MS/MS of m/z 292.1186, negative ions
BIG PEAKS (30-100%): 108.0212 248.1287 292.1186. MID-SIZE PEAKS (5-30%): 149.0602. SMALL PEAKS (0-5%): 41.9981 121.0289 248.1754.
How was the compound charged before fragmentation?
[M-H]-
Which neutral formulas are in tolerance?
C10H20ClN5O3 (+1.4 ppm), C15H19NO5 (-1.5 ppm), C10H19F4NO4 (+2.9 ppm); 11 CHNOPSFCl formulas within 5 ppm
Predicted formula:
C15H19NO5
Can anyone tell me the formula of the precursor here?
C15H18NO5-
What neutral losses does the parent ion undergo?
CO2 (carbon dioxide) to 248.1287
DBE:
7
Assigned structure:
CC(C)C(NC(=O)c1ccc2c(c1)OCCCO2)C(=O)O
Which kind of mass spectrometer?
Orbitrap ID-X
Collision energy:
30% (normalized)
